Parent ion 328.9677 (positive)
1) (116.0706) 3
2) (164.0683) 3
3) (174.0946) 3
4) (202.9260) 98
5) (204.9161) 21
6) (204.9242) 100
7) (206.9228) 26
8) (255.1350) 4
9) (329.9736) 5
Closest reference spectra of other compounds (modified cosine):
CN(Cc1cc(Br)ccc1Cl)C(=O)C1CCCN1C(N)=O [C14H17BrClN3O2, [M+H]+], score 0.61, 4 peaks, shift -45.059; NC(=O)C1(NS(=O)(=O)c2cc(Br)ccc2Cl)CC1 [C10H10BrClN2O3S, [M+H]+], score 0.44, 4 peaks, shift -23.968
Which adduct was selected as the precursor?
[M+H]+
Anyone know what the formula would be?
C12H10BrClN2O2
Substructures:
amide, benzene ring, aryl chloride, aryl bromide
Name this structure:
N-[(4-bromo-2-chlorophenyl)methyl]-2-(1,2-oxazol-3-yl)acetamide
Enter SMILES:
O=C(Cc1ccon1)NCc1ccc(Br)cc1Cl
MS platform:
Bruker timsTOF Pro 2
Energy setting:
20 eV
CCS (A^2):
164.4
